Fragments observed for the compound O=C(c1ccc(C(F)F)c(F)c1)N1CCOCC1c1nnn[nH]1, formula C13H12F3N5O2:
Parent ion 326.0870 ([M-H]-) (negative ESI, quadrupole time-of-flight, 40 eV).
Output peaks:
strong (>30%): 145.027 [C7H4F3-] 125.020 [C7H3F2-]
medium (5-30%): 105.013 [C7H2F-] 214.047 189.016
weak (<5%): 154.023 187.040 [C9H6F3O-]
